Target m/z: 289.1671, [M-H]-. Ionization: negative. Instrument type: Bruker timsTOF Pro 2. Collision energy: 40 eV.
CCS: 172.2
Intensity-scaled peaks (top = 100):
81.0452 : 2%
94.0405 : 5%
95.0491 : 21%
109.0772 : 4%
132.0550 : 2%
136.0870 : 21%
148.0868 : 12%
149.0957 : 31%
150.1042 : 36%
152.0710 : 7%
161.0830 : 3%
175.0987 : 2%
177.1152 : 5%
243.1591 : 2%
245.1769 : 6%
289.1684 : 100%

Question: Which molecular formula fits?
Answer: C15H22N4O2
Question: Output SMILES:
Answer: O=C(O)C12CC1CCCN2Cc1nnc2n1CCCCC2
